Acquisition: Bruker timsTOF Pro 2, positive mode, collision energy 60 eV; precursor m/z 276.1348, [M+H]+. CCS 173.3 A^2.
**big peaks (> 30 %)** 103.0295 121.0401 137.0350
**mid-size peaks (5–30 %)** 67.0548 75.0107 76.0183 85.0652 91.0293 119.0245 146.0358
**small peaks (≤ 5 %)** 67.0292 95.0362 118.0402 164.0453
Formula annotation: C14H17N3O3
Give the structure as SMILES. CCOC1(c2nc(-c3ccnc(O)c3)no2)CCCC1
